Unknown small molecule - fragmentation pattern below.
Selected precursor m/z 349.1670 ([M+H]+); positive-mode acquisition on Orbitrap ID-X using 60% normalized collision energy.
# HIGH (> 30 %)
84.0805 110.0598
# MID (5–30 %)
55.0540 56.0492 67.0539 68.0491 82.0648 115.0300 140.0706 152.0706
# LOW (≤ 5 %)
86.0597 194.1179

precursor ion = C17H22FN4O3+
fragments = 115.0300 C4H4FN2O+, 110.0598 C6H8NO+, 84.0805 C5H10N+
formula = C17H21FN4O3
rdbe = 9
smiles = Cc1noc(C)c1CCC(=O)N1CCC(Oc2ncc(F)cn2)CC1
